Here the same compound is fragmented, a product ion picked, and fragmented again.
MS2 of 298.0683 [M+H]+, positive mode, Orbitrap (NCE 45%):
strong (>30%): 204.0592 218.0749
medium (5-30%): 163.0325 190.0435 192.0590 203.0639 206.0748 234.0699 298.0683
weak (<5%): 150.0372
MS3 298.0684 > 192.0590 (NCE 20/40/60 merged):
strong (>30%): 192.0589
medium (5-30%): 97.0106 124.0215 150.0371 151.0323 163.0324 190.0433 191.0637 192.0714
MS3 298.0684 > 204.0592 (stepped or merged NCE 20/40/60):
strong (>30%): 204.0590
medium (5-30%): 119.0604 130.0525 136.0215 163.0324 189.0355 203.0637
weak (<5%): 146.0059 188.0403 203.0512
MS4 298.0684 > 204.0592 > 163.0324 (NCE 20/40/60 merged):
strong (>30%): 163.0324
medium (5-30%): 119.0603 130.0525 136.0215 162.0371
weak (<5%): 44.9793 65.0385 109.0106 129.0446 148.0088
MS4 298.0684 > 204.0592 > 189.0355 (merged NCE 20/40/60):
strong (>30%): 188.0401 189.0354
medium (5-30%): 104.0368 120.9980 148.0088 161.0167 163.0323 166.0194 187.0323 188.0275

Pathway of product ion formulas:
C12H16N3O2S2+ -(C3H6O2S)-> C9H10N3S+
C12H16N3O2S2+ -(C2H6O2S)-> C10H10N3S+ -(C2H3N)-> C8H7N2S+
C12H16N3O2S2+ -(C2H6O2S)-> C10H10N3S+ -(CH3)-> C9H7N3S+
Question: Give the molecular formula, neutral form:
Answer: C12H15N3O2S2
Question: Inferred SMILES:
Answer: Cc1nc(N2CC(S(C)(=O)=O)C2)c2c(C)csc2n1
